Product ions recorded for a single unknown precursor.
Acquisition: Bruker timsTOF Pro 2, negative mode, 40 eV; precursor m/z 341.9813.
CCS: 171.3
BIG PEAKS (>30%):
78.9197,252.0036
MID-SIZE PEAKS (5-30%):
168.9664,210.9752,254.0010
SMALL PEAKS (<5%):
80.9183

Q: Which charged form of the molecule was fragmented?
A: [M-H]-
Q: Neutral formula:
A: C13H14BrNO3S
Q: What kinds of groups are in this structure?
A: carboxylic acid, amide, thioether, benzene ring, aryl bromide
Q: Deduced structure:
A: S1CCC(NC(=O)c2cccc(Br)c2C)(C(=O)O)C1
